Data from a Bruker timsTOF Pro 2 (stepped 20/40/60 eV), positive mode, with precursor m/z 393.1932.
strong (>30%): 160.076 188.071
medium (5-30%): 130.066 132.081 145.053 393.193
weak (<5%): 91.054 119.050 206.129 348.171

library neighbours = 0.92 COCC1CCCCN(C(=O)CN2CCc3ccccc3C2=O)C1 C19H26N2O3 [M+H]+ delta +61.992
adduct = [M+H]+
neutral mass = 392.1848
formula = C22H24N4O3
neutral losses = CH3NO (formamide (or NH3 + CO)) to 348.171
diagnostic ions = 91.054 = benzyl/tropylium
groups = amide, lactam, tertiary amine, benzene ring
smiles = C1Cc2ccccc2C(=O)N1CC(=O)Nc1ccc2c(c1)CN(CC(N)=O)CC2
